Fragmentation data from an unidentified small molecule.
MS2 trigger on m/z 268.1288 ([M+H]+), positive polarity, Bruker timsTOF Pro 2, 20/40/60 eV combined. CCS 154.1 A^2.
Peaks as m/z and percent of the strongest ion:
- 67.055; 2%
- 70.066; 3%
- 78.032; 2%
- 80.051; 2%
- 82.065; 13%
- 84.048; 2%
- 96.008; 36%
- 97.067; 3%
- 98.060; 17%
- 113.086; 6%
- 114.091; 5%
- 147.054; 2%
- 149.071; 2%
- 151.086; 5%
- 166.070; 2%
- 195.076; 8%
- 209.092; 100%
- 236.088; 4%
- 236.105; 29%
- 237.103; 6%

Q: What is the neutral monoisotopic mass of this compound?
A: 267.1219
Q: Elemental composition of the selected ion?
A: C12H18N3O4+
Q: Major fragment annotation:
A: 236.105 C11H14N3O3+; 209.092 C10H13N2O3+; 96.008 C4H2NO2+
Q: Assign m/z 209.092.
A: C10H13N2O3+
Q: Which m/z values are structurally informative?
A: 70.066 = pyrrolinium (proline/pyrrolidine immonium)
Q: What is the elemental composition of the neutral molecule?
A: C12H17N3O4
Q: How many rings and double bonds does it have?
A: 6
Q: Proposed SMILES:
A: CNC(=O)C1(COC)CCCN1C(=O)c1ccon1
